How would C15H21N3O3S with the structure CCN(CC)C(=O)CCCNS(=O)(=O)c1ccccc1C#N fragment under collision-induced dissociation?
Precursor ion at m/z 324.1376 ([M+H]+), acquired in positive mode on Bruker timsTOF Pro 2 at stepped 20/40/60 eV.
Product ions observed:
# MZ  Abund %  ion
72.0449  9  C3H6NO+
100.0762  12  C5H10NO+
142.1234  100  C8H16NO+
324.1387  2  C15H22N3O3S+
CCS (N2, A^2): 174.2
